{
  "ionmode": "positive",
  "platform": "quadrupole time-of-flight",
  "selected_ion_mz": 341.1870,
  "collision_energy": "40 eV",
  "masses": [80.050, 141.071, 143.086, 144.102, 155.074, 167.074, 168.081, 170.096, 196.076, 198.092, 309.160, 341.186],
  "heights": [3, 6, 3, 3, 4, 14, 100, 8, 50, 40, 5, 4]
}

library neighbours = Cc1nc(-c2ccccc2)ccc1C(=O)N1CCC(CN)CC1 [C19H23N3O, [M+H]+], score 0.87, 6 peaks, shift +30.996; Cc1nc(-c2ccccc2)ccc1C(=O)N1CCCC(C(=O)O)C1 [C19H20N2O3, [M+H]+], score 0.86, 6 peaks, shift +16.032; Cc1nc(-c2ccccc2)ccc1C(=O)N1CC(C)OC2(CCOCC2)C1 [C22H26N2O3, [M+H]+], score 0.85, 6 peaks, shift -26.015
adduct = [M+H]+
formula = C20H24N2O3
neutral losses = CH4O (methanol) to 309.160
name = 3-[(2S,4R)-4-methoxy-2-(methoxymethyl)pyrrolidine-1-carbonyl]-5-(3-methylphenyl)pyridine
smiles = COCC1CC(OC)CN1C(=O)c1cncc(-c2cccc(C)c2)c1
